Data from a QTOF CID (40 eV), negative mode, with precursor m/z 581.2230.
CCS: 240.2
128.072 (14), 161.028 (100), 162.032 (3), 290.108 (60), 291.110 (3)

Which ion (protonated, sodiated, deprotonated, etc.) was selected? [2M-H]-. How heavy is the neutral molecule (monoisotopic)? 291.1140. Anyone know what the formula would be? C12H21NO5S. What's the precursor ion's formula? C24H41N2O10S2-. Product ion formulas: 290.108 C12H20NO5S-; 161.028 C6H9O3S-; 128.072 C6H10NO2-. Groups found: carboxylic acid, amide, sulfone, piperidine. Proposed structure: CC(C)(C)S(=O)(=O)CC(=O)N1CCC(C(=O)O)CC1.
